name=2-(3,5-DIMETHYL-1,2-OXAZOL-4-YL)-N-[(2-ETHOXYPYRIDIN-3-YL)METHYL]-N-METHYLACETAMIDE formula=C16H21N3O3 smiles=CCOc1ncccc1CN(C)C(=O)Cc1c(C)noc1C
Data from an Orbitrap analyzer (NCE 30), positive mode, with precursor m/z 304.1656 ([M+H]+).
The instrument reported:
108.0441,1.00 C6H6NO+;110.0597,0.04 C6H8NO+;136.0755,0.18 C8H10NO+;139.0864,0.05 C7H11N2O+;
169.0972,0.19 C8H13N2O2+
